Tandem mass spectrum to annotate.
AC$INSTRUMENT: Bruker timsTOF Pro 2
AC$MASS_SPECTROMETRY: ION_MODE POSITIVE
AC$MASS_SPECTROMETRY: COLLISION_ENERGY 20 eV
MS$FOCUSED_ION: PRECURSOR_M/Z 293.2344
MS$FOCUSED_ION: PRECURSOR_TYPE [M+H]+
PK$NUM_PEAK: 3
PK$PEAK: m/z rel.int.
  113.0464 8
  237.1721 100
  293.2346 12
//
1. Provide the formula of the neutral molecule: C16H28N4O
2. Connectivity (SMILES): CC1(CNC(=O)c2ncn(C(C)(C)C)n2)CCCCCC1
